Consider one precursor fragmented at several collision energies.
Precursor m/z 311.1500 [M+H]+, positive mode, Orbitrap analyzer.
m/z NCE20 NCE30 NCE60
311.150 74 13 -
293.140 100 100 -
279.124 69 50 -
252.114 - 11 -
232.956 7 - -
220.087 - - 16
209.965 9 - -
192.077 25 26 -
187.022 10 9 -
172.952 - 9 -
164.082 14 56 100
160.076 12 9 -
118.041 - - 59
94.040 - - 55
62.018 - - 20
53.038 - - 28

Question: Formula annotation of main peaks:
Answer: 293.140 C17H17N4O+, 279.124 C16H15N4O+
Question: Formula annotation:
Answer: C17H18N4O2
Question: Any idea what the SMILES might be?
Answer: CCc1cc(C(=O)Nc2cc(C)ccc2OC)nc2ccnn12
Question: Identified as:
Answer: 7-ETHYL-N-(2-METHOXY-5-METHYLPHENYL)PYRAZOLO[1,5-A]PYRIMIDINE-5-CARBOXAMIDE
